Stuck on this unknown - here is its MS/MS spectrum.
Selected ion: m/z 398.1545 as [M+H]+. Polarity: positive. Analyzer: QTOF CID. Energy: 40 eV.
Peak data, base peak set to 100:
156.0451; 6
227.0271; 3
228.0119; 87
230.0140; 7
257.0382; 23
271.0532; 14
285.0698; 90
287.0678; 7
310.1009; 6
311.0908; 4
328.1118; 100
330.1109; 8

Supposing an [M+H]+ ion, M works out to 398.1545 - 1.0073 = 397.1472 Da.
Of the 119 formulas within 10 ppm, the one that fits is C21H23N3O3S (+3.0 ppm, RDBE 12).
Which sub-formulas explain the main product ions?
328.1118 C17H18N3O2S+, loss of C4H6O
285.0698 C15H13N2O2S+, loss of C6H11NO
271.0532 C14H11N2O2S+, loss of C7H13NO
257.0382 C13H9N2O2S+, loss of C8H15NO
228.0119 C12H6NO2S+, loss of C9H18N2O
The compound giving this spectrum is 1-{4-[2-(1-benzofuran-2-yl)-1,3-thiazole-4-carbonyl]-1,4-diazepan-1-yl}-2-methylpropan-1-one, C21H23N3O3S, SMILES CC(C)C(=O)N1CCCN(C(=O)c2csc(-c3cc4ccccc4o3)n2)CC1.
